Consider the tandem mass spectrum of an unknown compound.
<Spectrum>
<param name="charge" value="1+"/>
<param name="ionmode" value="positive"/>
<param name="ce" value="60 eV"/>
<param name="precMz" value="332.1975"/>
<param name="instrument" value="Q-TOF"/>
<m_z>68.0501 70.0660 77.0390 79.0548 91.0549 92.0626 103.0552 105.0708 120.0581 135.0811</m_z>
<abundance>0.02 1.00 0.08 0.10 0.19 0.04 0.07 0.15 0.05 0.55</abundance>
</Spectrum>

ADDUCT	[M+H]+
NEUTRAL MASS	331.1896
PRECURSOR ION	C18H26N3O3+
FORMULA	C18H25N3O3
RDBE	8
GROUPS	amide, methoxy, urea, benzene ring, pyrrolidine
SMILES	COc1cc(C)cc(CNC(=O)N2CCCC2C(=O)NC2CC2)c1
NAME	N2-cyclopropyl-N1-[(3-methoxy-5-methylphenyl)methyl]pyrrolidine-1,2-dicarboxamide
